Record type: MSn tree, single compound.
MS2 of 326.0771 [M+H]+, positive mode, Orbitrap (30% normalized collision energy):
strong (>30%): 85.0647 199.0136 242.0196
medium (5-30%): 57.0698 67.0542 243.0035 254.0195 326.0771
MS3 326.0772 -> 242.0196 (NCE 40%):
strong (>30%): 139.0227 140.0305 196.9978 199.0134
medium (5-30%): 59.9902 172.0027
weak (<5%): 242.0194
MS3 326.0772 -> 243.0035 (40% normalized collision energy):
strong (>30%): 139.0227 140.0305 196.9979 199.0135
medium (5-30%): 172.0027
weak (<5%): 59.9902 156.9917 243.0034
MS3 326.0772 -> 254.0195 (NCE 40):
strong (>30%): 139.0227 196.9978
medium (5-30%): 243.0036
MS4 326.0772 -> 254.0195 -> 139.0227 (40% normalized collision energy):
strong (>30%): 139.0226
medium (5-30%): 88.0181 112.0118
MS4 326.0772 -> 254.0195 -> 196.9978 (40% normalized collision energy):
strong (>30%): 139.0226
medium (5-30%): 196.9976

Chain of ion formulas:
C14H14F2N3O2S+ -(C5H8O)-> C9H6F2N3OS+
C14H14F2N3O2S+ -(C4H8O)-> C10H6F2N3OS+ -(C2H3NO)-> C8H3F2N2S+
{"formula": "C14H13F2N3O2S", "smiles": "O=C(NCC1CCCO1)c1nnc(-c2c(F)cccc2F)s1"}
